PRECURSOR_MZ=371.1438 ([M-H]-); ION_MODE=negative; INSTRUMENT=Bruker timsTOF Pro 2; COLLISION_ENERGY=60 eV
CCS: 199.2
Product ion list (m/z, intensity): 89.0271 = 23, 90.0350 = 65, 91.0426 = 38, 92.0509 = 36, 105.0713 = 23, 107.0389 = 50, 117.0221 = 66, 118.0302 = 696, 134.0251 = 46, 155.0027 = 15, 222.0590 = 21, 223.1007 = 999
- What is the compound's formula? C20H24N2O3S
- SMILES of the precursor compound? Cc1ccc(C)c(C(=O)Nc2ccc(S(=O)(=O)NC3CCCC3)cc2)c1
